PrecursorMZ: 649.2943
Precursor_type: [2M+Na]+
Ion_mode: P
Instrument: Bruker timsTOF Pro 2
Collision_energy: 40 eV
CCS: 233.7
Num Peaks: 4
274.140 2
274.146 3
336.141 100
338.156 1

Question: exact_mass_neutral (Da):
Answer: 313.1525
Question: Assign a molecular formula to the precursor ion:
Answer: C30H46N2NaO12+
Question: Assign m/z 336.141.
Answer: C15H23NNaO6+
Question: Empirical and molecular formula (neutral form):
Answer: C15H23NO6
Question: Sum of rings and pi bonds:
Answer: 5
Question: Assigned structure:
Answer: O=C(OC1CCOC1)N1CCCC(O)(C2(C(=O)O)CCC2)C1
